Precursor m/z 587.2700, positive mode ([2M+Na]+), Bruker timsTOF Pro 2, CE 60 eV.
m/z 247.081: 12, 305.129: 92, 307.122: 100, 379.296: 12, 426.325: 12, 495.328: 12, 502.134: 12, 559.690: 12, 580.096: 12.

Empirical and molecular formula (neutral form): C14H22N2O2S
